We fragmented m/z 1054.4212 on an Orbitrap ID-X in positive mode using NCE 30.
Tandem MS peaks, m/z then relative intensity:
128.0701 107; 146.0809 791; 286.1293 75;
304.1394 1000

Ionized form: [M+H]+. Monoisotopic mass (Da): 1053.4112. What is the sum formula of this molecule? C42H71NO29. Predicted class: Organooxygen compounds / Carbohydrates and carbohydrate conjugates. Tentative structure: CC(C)CC(=O)OC1OC(CO)C(OC2OC(C)C(NC3C=C(CO)C(OC4OC(CO)C(OC5OC(CO)C(OC6OC(CO)C(O)C(O)C6O)C(O)C5O)C(O)C4O)C(O)C3O)C(O)C2O)C(O)C1O.
